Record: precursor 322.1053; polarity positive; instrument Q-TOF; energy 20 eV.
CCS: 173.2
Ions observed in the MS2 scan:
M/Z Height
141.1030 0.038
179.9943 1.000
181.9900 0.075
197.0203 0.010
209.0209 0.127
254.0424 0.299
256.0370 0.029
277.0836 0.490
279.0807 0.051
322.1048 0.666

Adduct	[M+H]+
Candidate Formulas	C10H22F2NO4PS (+1.6 ppm), C15H19N3OS2 (+3.3 ppm), C14H21ClFNO2S (+4.6 ppm), C9H22Cl2FN5S (+7.2 ppm), C23H12FN (+8.2 ppm); 63 CHNOPSFCl formulas within 10 ppm
Formula	C15H19N3OS2
Fragments	277.0836 C14H17N2S2+; 254.0424 C10H12N3OS2+; 209.0209 C9H9N2S2+; 179.9943 C8H6NS2+; 141.1030 C7H13N2O+
Groups	amide; tertiary amine; thiophene; thiazole
Smiles	NC(=O)CN(Cc1csc(-c2cccs2)n1)C1CCCC1
